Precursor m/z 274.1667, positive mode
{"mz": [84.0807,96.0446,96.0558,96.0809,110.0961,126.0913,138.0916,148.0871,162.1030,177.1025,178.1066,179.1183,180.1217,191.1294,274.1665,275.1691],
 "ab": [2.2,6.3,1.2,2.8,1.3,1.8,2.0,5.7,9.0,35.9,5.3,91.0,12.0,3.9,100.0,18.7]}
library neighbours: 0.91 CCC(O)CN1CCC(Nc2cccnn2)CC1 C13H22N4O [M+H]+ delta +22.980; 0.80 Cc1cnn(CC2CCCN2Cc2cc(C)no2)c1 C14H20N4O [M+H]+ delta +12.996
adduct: [M+H]+
candidate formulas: C14H19N5O (+1.7 ppm), C11H20FN5O2 (-2.5 ppm), C12H24N3O2P (-4.4 ppm), C13H23NO5 (+6.6 ppm); 9 CHNOPSFCl formulas within 10 ppm
formula: C14H19N5O
precursor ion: C14H20N5O+
fragments: 179.1183 C10H15N2O+; 177.1025 C10H13N2O+; 162.1030 C9H12N3+
smiles: Cc1cc(CN2CCC(Nc3cccnn3)CC2)on1
instrument: Bruker timsTOF Pro 2
collision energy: 20 eV
ccs: 159.9
